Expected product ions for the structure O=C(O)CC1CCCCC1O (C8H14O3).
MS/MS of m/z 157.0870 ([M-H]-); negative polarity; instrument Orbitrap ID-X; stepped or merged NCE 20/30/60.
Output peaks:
Minor (0-5%): 139.0765. Intermediate (5-30%): 109.0655; 113.0969. Dominant (30-100%): 157.0867; 111.0812.
